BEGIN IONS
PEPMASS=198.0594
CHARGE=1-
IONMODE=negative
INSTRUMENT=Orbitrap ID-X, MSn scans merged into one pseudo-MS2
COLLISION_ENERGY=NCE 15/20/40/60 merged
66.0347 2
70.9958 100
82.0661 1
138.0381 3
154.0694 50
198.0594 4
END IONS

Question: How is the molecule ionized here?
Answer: [M-H]-
Question: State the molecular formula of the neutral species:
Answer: C9H13NO2S
Question: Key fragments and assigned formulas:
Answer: 154.0694 C8H12NS-, 138.0381 C7H8NS-
Question: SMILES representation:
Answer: Cc1nc(CC(C)C)sc1C(=O)O
